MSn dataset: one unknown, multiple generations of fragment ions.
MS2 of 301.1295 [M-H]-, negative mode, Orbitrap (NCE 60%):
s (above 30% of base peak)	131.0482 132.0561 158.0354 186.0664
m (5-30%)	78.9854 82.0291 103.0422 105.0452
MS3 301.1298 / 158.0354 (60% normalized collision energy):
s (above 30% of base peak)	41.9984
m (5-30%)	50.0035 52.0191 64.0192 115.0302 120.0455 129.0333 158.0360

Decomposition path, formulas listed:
C15H17N4O3-, minus C7H13NO2 gives C8H4N3O-
{"formula": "C15H18N4O3", "smiles": "COCCN1CC(C(=O)Nc2ccc3[nH]ncc3c2)CC1=O"}
